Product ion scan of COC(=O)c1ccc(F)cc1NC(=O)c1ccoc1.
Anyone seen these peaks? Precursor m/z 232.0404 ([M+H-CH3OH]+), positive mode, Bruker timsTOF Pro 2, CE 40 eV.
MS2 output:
95.013, 100 [C5H3O2+]
108.025, 25 [C6H3FN+]
164.015, 23 [C8H3FNO2+]
67.018, 2 [C4H3O+]
